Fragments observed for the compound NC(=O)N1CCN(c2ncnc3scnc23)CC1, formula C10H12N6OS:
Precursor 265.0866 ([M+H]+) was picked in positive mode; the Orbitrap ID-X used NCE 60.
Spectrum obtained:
222.081 5 C9H12N5S+
206.049 14 C8H8N5S+
205.054 13 C9H9N4S+
179.038 100 C7H7N4S+
153.023 21 C5H5N4S+
152.028 68
138.012 9 C5H4N3S+
135.996 15 C5H2N3S+
125.017 6
108.985 4
83.990 4
71.060 5 C3H7N2+
70.065 27 C4H8N+
70.029 15 C3H4NO+
44.049 20 C2H6N+
42.034 11 C2H4N+
